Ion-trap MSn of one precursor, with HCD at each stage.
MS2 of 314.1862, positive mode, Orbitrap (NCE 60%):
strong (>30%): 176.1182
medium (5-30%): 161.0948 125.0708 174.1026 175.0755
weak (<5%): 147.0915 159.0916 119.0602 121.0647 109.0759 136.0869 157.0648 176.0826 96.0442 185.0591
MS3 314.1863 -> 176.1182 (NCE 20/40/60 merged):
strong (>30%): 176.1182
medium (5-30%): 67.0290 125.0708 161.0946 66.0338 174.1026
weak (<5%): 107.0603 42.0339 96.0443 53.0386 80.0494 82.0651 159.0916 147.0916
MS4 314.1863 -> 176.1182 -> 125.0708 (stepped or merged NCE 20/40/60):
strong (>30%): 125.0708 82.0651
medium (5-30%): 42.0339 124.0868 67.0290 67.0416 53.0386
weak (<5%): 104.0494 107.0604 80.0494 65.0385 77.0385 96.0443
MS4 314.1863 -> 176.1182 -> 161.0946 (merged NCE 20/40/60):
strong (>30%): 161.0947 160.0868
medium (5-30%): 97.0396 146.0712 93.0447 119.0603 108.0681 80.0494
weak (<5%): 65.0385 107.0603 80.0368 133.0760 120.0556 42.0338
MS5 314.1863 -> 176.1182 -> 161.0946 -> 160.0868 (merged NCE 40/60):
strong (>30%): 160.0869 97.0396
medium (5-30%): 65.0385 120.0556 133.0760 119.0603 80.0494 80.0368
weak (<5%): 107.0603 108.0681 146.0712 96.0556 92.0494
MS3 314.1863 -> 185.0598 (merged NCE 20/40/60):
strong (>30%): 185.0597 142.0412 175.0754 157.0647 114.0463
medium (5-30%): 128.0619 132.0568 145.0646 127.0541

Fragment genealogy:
C18H24N3O2+ -(C8H10O2)-> C10H14N3+ -(CH3)-> C9H11N3+ -(H)-> C9H10N3+
- Adduct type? [M+H]+
- Suggest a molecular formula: C18H23N3O2
- Putative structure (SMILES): C1CCN(c2nc(C)cc(C)n2)C1c1ccc(OC)cc1OC
